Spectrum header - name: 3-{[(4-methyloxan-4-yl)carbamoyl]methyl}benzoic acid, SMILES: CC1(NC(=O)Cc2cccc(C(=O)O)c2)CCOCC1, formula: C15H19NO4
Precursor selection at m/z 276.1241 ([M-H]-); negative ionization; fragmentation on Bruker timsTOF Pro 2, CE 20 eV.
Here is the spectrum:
{"ions": [[91.0552, 9, "C7H7-"], [135.0449, 10, "C8H7O2-"], [232.1340, 100, "C14H18NO2-"], [276.1241, 96, "C15H18NO4-"]]}
